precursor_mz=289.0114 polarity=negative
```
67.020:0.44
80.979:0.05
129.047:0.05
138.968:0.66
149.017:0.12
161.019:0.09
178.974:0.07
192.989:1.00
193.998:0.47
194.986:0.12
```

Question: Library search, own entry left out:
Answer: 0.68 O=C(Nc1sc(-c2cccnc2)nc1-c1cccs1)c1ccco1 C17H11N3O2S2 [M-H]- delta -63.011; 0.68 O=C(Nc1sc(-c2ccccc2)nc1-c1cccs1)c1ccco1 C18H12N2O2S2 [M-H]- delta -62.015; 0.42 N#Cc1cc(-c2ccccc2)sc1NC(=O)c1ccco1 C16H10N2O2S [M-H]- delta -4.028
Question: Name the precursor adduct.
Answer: [M-H]-
Question: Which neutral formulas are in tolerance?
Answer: C8H13F2O5PS (-0.9 ppm), C13H10N2O2S2 (+1.1 ppm), C7H7ClF4N4O2 (-2.4 ppm), C8H11ClN6S2 (+4.0 ppm), C7H12FO9P (-5.6 ppm); 66 CHNOPSFCl formulas within 10 ppm
Question: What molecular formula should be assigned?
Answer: C13H10N2O2S2
Question: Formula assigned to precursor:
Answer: C13H9N2O2S2-
Question: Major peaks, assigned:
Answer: 193.998 C8H6N2S2-; 192.989 C8H5N2S2-; 178.974 C7H3N2S2-; 161.019 C8H5N2S-; 149.017 C7H5N2S-; 80.979 C4HS-; 67.020 C4H3O-
Question: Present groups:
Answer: amide; furan; thiophene; thiazole
Question: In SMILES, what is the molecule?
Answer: Cc1nc(-c2cccs2)c(NC(=O)c2ccco2)s1
Question: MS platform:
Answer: Bruker timsTOF Pro 2
Question: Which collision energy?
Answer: 60 eV
Question: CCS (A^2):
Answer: 163.6
